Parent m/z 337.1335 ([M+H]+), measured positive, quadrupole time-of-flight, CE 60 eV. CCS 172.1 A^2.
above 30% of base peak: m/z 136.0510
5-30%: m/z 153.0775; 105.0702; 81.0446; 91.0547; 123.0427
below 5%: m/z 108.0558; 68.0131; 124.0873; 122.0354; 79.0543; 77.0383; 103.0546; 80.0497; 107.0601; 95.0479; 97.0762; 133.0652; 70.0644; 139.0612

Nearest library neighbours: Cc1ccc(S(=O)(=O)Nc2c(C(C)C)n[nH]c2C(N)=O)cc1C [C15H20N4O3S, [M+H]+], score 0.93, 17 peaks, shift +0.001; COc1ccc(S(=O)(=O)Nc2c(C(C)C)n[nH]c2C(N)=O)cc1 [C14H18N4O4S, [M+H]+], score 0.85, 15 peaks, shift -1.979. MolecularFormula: C15H20N4O3S. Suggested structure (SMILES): Cc1ccc(C)c(S(=O)(=O)Nc2c(C(C)C)n[nH]c2C(N)=O)c1. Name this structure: 4-(2,5-dimethylbenzenesulfonamido)-3-(propan-2-yl)-1H-pyrazole-5-carboxamide.
